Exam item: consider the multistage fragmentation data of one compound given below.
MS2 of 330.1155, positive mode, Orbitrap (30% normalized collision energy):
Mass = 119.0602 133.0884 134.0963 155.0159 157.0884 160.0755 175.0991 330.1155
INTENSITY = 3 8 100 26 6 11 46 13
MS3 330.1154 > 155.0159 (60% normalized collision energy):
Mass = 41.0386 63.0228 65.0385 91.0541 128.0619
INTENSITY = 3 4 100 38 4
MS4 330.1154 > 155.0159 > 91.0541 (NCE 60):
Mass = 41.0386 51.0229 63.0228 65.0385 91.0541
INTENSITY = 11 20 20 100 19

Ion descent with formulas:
C18H20NO3S+ -(C11H13NO)-> C7H7O2S+ -(O2S)-> C7H7+
adduct: [M+H]+
formula: C18H19NO3S
smiles: C(=O)(CS(=O)(=O)c1ccc(C)cc1)N1c2ccccc2CC1C
